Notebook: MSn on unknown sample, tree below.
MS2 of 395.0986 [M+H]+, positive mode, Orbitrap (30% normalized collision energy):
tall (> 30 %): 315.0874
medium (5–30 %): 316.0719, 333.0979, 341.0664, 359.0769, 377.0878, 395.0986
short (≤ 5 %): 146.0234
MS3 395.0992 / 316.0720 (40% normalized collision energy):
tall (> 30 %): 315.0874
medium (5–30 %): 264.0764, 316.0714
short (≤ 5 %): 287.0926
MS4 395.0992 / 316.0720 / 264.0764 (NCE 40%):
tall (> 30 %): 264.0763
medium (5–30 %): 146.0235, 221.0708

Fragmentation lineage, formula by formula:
C19H15N4O6+, minus CH5NO3 gives C18H10N3O3+, minus C3O gives C15H10N3O2+
{"formula": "C19H14N4O6", "smiles": "O=C(O)c1cc(Nc2ccccc2C(=O)O)nc(Nc2ccccc2C(=O)O)n1"}
